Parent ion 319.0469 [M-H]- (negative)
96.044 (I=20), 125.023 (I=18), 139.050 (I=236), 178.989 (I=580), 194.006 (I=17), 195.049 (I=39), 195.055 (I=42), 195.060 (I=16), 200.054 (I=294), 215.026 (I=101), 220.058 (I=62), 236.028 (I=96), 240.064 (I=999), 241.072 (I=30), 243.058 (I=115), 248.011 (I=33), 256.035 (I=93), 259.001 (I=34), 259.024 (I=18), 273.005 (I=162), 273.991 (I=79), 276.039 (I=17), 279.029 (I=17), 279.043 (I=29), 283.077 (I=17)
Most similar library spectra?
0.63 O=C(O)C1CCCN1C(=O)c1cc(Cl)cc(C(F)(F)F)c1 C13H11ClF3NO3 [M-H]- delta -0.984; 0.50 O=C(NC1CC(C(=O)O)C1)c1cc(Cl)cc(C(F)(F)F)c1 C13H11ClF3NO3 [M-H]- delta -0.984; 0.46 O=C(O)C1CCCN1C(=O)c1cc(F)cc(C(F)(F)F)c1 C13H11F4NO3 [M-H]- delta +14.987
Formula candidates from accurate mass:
C13H12ClF3N2O2 (+0.7 ppm), C15H16Cl2F2O (-1.4 ppm), C11H8F4N4O3 (+2.9 ppm), C17H9FN4S (+3.1 ppm), C16H8F4N2O (-9.7 ppm); 88 CHNOPSFCl formulas within 10 ppm
Formula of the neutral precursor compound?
C13H12ClF3N2O2
Assign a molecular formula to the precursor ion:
C13H11ClF3N2O2-
Predicted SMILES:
NC(=O)C1CCCN1C(=O)c1ccc(Cl)c(C(F)(F)F)c1
MS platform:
Bruker timsTOF Pro 2
Energy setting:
40 eV
Collision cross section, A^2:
166.2
